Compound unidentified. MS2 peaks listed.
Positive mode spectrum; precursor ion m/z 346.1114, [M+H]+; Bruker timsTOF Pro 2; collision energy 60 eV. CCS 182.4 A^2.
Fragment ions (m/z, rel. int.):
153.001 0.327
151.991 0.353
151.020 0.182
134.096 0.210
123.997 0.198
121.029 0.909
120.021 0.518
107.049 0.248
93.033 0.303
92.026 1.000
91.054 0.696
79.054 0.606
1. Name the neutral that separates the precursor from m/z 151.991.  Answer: C11H16NO2
2. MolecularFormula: C18H19NO4S
3. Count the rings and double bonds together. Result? 10
4. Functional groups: carboxylic acid, amide, benzene ring
5. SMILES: CCC(NC(=O)c1ccc(S(C)=O)cc1)(C(=O)O)c1ccccc1
